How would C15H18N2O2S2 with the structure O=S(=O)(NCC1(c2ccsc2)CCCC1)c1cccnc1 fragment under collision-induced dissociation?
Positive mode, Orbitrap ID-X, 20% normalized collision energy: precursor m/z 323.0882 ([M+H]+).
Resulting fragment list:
m/z 81.0698 I 10 [C6H9+]
m/z 97.0106 I 68 [C5H5S+]
m/z 159.0223 I 29 [C5H7N2O2S+]
m/z 165.0733 I 55 [C10H13S+]
m/z 171.0224 I 13 [C6H7N2O2S+]
m/z 180.0842 I 4 [C10H14NS+]
m/z 323.0882 I 100 [C15H19N2O2S2+]
